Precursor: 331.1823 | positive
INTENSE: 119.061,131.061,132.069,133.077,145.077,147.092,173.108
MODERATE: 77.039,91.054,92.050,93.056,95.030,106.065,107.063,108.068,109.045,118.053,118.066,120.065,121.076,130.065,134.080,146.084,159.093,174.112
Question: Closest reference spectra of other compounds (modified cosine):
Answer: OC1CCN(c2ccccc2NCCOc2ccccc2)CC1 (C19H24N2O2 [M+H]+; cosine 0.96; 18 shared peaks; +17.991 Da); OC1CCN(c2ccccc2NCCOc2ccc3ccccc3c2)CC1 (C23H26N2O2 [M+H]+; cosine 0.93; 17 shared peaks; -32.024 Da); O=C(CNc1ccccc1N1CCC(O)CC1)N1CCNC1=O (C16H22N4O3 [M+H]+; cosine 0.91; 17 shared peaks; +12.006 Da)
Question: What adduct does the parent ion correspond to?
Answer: [M+H]+
Question: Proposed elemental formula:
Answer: C19H23FN2O2
Question: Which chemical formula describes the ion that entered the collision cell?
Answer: C19H24FN2O2+
Question: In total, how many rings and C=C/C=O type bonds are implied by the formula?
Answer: 9
Question: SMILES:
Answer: OC1CCN(c2ccccc2NCCOc2cccc(F)c2)CC1
Question: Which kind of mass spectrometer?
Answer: Bruker timsTOF Pro 2
Question: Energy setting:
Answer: 60 eV
Question: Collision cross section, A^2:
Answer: 173.5
